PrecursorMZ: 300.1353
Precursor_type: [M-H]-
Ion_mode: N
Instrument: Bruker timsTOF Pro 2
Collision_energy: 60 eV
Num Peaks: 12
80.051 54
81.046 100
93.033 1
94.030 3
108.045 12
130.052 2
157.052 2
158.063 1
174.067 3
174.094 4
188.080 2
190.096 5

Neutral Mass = 301.1426
Fragments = 174.094 C11H12NO-, 108.045 C6H6NO-, 81.046 C4H5N2-, 80.051 C5H6N-
Formula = C16H19N3O3
Groups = carboxylic acid, amide, pyrrolidine, pyrazole
Smiles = Cn1ncc(C(=O)O)c1C(=O)N1CC2C3C=CC(C3)C2(C)C1
